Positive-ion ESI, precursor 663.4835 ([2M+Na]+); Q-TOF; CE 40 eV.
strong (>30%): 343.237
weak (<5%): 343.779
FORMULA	C19H32N2O2
FRAGMENTS	343.237 C19H32N2NaO2+
